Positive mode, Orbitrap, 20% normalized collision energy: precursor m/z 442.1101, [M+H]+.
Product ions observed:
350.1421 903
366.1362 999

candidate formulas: C21H20ClN5O2S (+0.5 ppm), C14H20FN3O12 (-0.6 ppm), C17H18F2N5O5P (+3.3 ppm); 137 CHNOPSFCl formulas within 5 ppm
formula: C21H20ClN5O2S
smiles: Cc1ccc(S(=O)(=O)c2nnn3c2nc(N2CCCC2)c2cc(Cl)ccc23)cc1C
